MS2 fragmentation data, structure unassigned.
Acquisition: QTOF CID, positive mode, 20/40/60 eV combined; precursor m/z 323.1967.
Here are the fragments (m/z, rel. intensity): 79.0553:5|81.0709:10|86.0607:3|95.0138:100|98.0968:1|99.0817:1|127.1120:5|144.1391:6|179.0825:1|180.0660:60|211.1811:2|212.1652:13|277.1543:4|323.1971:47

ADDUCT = [M+H]+
NEUTRAL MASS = 322.1893
PRECURSOR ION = C17H27N2O4+
FORMULA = C17H26N2O4
SMILES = CCOC1CC(NC(=O)CCCNC(=O)c2ccco2)C1(C)C
